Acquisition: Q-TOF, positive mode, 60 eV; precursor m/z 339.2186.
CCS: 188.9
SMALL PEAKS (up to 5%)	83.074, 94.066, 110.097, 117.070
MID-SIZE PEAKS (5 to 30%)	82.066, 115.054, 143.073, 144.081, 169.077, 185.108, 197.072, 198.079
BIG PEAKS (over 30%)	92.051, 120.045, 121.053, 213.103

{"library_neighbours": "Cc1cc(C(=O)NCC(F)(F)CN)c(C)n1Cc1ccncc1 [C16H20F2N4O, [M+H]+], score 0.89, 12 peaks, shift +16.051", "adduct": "[M+H]+", "candidate_formulas": "C17H27FN4O2 (-1.4 ppm), C20H26N4O (+2.0 ppm), C16H31FO6 (+2.5 ppm), C10H24F2N10O (+3.1 ppm), C16H32ClFN2O2 (-6.8 ppm); 25 CHNOPSFCl formulas within 10 ppm", "formula": "C20H26N4O", "precursor_ion": "C20H27N4O+", "fragments": "213.103 C13H13N2O+, 120.045 C7H6NO+, 92.051 C6H6N+", "smiles": "Cc1cc(C(=O)N2CCC3(CN(C)C3)C2)c(C)n1Cc1ccncc1"}
